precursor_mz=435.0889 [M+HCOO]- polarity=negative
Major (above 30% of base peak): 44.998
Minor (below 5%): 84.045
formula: C17H21Cl2FN2O3
precursor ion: C18H22Cl2FN2O5-
smiles: O=C(NC1CCC(O)CC1)N1CCOC(c2cc(F)c(Cl)cc2Cl)C1
instrument: Orbitrap ID-X
collision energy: NCE 60%
